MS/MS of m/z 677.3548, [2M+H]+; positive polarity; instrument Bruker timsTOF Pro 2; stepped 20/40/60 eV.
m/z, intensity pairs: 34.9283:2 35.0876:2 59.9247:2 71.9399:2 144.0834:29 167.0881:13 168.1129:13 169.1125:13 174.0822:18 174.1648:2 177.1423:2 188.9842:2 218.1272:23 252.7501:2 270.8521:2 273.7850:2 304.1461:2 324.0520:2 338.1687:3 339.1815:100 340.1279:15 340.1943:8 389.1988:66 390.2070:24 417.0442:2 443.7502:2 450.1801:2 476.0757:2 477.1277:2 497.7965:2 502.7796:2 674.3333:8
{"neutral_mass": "338.1743", "precursor_ion": "C38H45N8O4+", "fragments": "339.1815 C19H23N4O2+; 168.1129 C8H14N3O+", "formula": "C19H22N4O2", "rdbe": "11", "groups": "amide; benzene ring; indole; piperidine", "smiles": "C1CN(C(=O)Cc2c[nH]c3cccc(C)c23)CCC1c1nc(C)no1", "name": "1-[4-(3-methyl-1,2,4-oxadiazol-5-yl)piperidin-1-yl]-2-(4-methyl-1H-indol-3-yl)ethan-1-one"}
